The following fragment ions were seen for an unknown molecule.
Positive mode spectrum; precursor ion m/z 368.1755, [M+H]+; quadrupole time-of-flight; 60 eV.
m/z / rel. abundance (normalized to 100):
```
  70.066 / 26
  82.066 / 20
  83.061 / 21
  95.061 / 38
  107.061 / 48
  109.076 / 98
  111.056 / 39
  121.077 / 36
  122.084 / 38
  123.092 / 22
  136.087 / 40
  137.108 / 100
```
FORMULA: C16H25N5O3S
SMILES: CCc1nn(C)c(CC)c1S(=O)(=O)NC1CCOC1c1cnn(C)c1
